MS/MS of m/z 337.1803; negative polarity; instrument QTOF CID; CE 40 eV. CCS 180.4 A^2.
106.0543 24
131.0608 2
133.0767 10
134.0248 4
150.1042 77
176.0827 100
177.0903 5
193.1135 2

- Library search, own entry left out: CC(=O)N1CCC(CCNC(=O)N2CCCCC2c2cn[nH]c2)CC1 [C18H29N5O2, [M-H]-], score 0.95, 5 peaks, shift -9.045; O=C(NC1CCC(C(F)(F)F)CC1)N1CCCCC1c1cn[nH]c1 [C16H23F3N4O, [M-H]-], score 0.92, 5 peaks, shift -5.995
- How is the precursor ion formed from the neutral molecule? [M-H]-
- Which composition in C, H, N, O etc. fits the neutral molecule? C18H22N6O
- Product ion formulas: 176.0827 C9H10N3O-, 150.1042 C8H12N3-, 106.0543 C6H6N2-
- Anyone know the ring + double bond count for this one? 11
- Top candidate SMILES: O=C(NCCc1cn2ccccc2n1)N1CCCCC1c1cn[nH]c1
